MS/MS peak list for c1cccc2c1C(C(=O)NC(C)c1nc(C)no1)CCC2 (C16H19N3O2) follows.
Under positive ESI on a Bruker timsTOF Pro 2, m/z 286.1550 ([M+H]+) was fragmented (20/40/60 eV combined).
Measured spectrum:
Strong (> 30 %): 131.0861 [C10H11+]. Medium (5–30 %): 91.0546 [C7H7+] 116.0624 [C9H8+]. Weak (≤ 5 %): 115.0545 [C9H7+] 128.0821 [C5H10N3O+] 129.0704 [C10H9+].
